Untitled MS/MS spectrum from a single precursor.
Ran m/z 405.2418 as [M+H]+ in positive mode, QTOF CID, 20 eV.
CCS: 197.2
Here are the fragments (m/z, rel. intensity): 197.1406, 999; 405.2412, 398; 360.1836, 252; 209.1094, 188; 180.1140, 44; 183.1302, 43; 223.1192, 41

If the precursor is [M+H]+, then M = 405.2418 - 1.0073 = 404.2345 Da.
Of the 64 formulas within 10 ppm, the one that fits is C20H29FN6O2 (+2.3 ppm, RDBE 9).
Which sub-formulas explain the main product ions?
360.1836 C18H23FN5O2+, loss of dimethylamine or ethylamine (C2H7N)
223.1192 C10H15N4O2+, loss of C10H15FN2
209.1094 C11H14FN2O+, loss of C9H16N4O
183.1302 C10H16FN2+, loss of C10H14N4O2
Taken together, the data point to CN(C)C(CNC(=O)NCCCn1nc2n(c1=O)CCCC2)c1cccc(F)c1 (C20H29FN6O2).
